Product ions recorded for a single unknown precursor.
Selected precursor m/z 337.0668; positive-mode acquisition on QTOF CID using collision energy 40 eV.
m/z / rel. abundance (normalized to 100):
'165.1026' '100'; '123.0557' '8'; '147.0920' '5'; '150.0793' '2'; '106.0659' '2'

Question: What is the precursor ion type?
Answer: [M+H]+
Question: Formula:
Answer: C14H17BrN4O
Question: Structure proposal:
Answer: Cn1cc(C(=O)Nc2ccncc2Br)c(C(C)(C)C)n1
